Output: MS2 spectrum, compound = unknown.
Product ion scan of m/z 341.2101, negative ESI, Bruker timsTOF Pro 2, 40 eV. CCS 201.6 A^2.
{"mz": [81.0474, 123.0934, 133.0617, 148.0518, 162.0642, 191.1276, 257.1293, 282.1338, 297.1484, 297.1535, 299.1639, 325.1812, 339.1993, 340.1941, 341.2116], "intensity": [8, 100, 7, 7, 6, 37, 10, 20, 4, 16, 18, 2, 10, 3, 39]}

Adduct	[M-H]-
Formula	C18H26N6O
Smiles	Cc1nn(C(C)C)cc1C(=O)Nc1ccc(N2CCN(C)CC2)nc1
